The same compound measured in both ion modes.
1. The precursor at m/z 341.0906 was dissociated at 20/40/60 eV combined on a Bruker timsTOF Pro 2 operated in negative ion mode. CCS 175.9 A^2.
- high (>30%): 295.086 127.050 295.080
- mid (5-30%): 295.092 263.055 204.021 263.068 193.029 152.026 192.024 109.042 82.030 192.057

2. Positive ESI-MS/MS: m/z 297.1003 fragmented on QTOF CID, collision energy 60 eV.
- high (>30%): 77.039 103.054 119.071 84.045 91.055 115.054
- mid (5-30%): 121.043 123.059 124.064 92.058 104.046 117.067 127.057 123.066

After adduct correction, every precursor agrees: 296.0924 from 341.0906 as [M+HCOO]-, 296.0930 from 297.1003 as [M+H]+.
Formula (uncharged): C14H17ClN2O3. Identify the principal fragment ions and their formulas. from the [M+H]+ precursor, 115.054 C9H7+; 103.054 C8H7+; 91.055 C7H7+; 84.045 C4H6NO+; 77.039 C6H5+. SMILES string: COC(CNC(=O)C1CCC(=O)N1)c1cccc(Cl)c1.
